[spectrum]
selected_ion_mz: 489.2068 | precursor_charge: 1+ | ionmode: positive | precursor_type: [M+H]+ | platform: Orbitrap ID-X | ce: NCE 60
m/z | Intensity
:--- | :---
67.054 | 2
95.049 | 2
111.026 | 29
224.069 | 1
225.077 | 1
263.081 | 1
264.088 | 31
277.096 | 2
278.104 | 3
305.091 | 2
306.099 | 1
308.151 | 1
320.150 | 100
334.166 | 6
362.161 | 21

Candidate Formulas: C20H27F3N6O5 (0.0 ppm), C26H28N6O2S (+0.2 ppm), C15H30F6N6O3S (-1.9 ppm); 141 CHNOPSFCl formulas within 5 ppm
Formula: C26H28N6O2S
Fragments: 362.161 C20H20N5O2+, 334.166 C19H20N5O+, 320.150 C18H18N5O+, 264.088 C14H10N5O+, 111.026 C6H7S+
Rdbe: 16
Groups: amide, benzene ring, thiophene, pyrazole
Smiles: CCCCOc1ccc(-c2cc3c4nnc(CCC(=O)NCCc5cccs5)n4ccn3n2)cc1
Name: 3-[9-(4-butoxyphenyl)pyrazolo[1,5-a][1,2,4]triazolo[3,4-c]pyrazin-3-yl]-N-[2-(2-thienyl)ethyl]propanamide
